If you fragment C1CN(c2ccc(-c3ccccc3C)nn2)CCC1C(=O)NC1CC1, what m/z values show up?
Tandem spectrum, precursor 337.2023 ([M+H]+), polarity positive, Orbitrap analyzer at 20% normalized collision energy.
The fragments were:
Minor: m/z 252.150
Intermediate: m/z 280.144
Dominant: m/z 337.202
